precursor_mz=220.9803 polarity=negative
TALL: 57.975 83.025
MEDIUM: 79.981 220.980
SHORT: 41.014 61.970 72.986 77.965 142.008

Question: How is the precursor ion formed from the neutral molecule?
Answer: [M-H]-
Question: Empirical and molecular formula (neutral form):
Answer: C4H6N4O3S2
Question: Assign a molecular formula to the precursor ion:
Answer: C4H5N4O3S2-
Question: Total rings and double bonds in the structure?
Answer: 4
Question: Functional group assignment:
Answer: amide, sulfonamide
Question: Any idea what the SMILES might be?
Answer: CC(=O)Nc1nnc(S(N)(=O)=O)s1
Question: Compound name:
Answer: acetazolamide
Question: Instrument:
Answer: Orbitrap ID-X
Question: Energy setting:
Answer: NCE 30%
